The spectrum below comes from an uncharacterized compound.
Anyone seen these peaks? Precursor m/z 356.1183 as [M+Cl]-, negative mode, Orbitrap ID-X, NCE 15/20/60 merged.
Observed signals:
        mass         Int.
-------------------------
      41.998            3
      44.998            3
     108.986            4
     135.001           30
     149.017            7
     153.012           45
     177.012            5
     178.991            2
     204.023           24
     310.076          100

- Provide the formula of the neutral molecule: C19H19N3O2
- Equivalents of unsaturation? 12
- Can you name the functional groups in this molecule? urea; benzene ring; pyridine; furan
- Proposed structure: O=C(NCCc1ccccc1)NCc1ccc(-c2ccco2)nc1
